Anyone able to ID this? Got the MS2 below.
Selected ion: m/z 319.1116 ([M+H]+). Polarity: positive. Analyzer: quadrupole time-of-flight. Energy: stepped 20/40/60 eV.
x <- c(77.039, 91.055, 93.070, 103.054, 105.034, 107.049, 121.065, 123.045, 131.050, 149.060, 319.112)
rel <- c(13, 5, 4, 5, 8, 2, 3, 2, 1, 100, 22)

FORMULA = C16H18N2O3S
SMILES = c1cc(CN2CCOC(c3nccs3)C2)c2c(c1)OCCO2
